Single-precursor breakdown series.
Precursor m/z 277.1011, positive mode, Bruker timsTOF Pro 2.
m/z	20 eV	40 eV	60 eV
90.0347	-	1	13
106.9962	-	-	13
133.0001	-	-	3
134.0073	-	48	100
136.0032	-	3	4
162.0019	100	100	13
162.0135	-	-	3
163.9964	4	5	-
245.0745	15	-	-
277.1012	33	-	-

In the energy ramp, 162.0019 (C8H4NOS+) starts as the base peak and 134.0073 (C7H4NS+) ends as it.
Question: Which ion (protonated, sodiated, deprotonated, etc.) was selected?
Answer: [M+H]+
Question: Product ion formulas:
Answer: 245.0745 C13H13N2OS+, 162.0019 C8H4NOS+, 134.0073 C7H4NS+, 90.0347 C6H4N+
Question: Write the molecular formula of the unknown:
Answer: C14H16N2O2S
Question: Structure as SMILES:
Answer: COC1CCN(C(=O)c2ccc3ncsc3c2)CC1
